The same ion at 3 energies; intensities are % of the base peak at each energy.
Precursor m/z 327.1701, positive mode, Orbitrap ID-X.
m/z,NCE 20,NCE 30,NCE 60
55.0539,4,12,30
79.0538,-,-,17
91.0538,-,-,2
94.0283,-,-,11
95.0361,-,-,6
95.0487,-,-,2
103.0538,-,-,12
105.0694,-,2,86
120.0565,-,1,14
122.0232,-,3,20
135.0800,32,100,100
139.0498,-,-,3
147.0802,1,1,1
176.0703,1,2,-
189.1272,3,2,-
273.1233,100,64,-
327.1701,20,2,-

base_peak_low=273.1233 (C15H17N2O3+); base_peak_high=135.0800 (C9H11O+)
ADDUCT: [M+H]+
FORMULA: C19H22N2O3
SMILES: COc1ccccc1CCNC(=O)c1ccnc(OCC2CC2)c1
